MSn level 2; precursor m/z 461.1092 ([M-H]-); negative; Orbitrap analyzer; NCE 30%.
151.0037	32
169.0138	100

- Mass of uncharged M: 462.1162
- Formula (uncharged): C22H22O11
- Write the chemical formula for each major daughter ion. 169.0138 C7H5O5-; 151.0037 C7H3O4-
- Calculate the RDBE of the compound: 12
- Chemical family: Phenylpropanoids and polyketides / Tannins
- What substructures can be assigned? ester, phenol, alcohol, glycoside, benzene ring
- Deduced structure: C1(O)C(O)C(COC(=O)C=Cc2ccccc2)OC(OC(=O)c2cc(O)c(O)c(O)c2)C1O
- Name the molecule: 1-O-Galloyl-6-O-cinnamoylglucose
